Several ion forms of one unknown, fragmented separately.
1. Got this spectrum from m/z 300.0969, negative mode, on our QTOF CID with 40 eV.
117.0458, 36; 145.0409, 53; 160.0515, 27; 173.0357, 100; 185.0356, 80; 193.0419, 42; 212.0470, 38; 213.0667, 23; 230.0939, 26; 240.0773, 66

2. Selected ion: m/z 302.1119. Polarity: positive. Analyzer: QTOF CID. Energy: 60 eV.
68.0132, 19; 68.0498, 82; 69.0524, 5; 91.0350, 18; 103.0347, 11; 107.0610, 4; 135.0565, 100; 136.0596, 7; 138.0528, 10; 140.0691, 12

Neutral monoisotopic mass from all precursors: 301.1042 from 300.0969 as [M-H]-, 301.1046 from 302.1119 as [M+H]+.
Q: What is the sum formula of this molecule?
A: C13H14F3N3O2
Q: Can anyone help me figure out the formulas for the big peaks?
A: from the [M+H]+ precursor, 140.0691 C5H9F3N+, 103.0347 C5H5F2+, 91.0350 C4H5F2+, 68.0498 C4H6N+, 68.0132 C3H2NO+
Q: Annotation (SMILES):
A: O=C(c1cc(=O)[nH]c(C2CC2)n1)N1CCCC1C(F)(F)F
Q: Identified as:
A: 2-cyclopropyl-6-[(2S)-2-(trifluoromethyl)pyrrolidine-1-carbonyl]-3,4-dihydropyrimidin-4-one
